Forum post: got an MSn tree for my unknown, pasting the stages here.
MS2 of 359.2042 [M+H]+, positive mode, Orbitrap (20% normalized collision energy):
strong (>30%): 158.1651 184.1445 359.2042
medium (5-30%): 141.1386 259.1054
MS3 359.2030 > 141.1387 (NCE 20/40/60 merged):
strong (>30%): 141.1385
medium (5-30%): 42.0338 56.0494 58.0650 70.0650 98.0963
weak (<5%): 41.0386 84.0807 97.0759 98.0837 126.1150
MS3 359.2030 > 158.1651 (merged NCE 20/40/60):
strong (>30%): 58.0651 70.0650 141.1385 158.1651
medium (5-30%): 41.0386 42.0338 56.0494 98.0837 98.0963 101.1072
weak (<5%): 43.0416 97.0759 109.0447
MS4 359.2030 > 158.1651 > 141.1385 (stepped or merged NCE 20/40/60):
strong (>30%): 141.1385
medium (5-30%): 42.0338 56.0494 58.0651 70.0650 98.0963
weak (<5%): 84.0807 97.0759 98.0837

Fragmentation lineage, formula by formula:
C17H26F3N4O+ -(C9H9F3N2O)-> C8H17N2+
C17H26F3N4O+ -(C9H6F3NO)-> C8H20N3+ -(H3N)-> C8H17N2+
1. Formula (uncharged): C17H25F3N4O
2. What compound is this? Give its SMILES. CC(CN1CCN(C)CC1)NC(=O)NCc1cccc(C(F)(F)F)c1
